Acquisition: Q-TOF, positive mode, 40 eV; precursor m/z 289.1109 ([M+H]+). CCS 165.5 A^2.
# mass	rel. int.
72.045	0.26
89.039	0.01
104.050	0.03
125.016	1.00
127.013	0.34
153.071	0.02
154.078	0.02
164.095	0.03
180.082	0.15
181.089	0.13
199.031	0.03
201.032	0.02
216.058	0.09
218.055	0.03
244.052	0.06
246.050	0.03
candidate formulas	C13H18ClFN2O2 (-1.6 ppm), C16H17ClN2O (+2.4 ppm), C9H19F2N2O4P (-5.0 ppm), C10H19ClF2N2O3 (-5.6 ppm), C13H21ClN2OS (-9.3 ppm); 38 CHNOPSFCl formulas within 10 ppm
formula	C16H17ClN2O
diagnostic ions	125.016 = chlorobenzyl
smiles	CN(C)C(=O)c1cccc(NCc2ccccc2Cl)c1
name	3-{[(2-chlorophenyl)methyl]amino}-N,N-dimethylbenzamide
